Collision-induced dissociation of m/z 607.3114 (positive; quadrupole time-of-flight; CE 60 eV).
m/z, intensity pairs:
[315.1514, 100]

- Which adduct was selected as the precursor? [2M+Na]+
- Which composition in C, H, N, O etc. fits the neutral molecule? C16H24N2OS
